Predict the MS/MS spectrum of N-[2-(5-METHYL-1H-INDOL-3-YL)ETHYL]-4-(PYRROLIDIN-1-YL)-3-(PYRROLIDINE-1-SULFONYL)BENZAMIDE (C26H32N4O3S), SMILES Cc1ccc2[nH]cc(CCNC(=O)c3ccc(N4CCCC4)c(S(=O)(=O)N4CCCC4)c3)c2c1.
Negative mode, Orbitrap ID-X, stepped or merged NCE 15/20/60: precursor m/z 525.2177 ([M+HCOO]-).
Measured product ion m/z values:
[41.998, 167] "CNO-"
[44.998, 141]
[63.962, 65] "O2S-"
[64.970, 160] "HO2S-"
[134.027, 406]
[189.102, 107]
[253.064, 55] "C11H13N2O3S-"
[322.122, 81] "C15H20N3O3S-"
[346.191, 41] "C22H24N3O-"
[479.212, 999] "C26H31N4O3S-"
